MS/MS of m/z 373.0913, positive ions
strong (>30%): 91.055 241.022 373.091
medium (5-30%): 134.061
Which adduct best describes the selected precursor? [M+H]+. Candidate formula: C18H11F3N4O2. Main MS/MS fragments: 91.055 C7H7+. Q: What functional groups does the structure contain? benzene ring, trifluoromethyl. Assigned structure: c1(-c2nc(Cc3ccccc3)no2)ccc(-c2noc(C(F)(F)F)n2)cc1. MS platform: Bruker timsTOF Pro 2. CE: 20 eV. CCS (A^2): 187.1.
